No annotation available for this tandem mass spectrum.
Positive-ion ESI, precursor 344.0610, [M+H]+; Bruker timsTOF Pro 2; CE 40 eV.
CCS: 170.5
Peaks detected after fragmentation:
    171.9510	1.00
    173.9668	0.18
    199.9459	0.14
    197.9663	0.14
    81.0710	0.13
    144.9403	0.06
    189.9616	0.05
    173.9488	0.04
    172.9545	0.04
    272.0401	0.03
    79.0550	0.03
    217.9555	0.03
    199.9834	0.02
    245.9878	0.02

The [M+H]+ assignment implies a neutral mass of 344.0610 - 1.0073 = 343.0537 Da.
Elemental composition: C13H18BrN3O3, +1.7 ppm, RDBE 6.
Subformula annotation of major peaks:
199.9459 C5H3BrN3O+, loss of C8H16O2
197.9663 C6H5BrN3+, loss of C7H14O3
173.9668 C4H5BrN3+, loss of C9H14O3
171.9510 C4H3BrN3+, loss of C9H16O3
81.0710 C6H9+, loss of C7H10BrN3O3
This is ethyl 5-bromo-4-[(3-hydroxy-2,2-dimethylcyclobutyl)amino]pyrimidine-2-carboxylate (C13H18BrN3O3): Brc1cnc(C(=O)OCC)nc1NC1CC(O)C1(C)C
